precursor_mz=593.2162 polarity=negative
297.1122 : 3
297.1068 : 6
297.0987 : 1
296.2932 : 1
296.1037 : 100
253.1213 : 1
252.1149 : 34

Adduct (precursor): [2M-H]-. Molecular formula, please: C16H15N3O3. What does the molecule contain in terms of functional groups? carboxylic acid; amide; pyridine. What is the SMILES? Cc1ccnc(NC(=O)c2cccc(C(=O)O)n2)c1C1CC1. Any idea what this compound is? 6-[(3-cyclopropyl-4-methylpyridin-2-yl)carbamoyl]pyridine-2-carboxylic acid. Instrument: Bruker timsTOF Pro 2. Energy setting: 20 eV. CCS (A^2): 243.9.
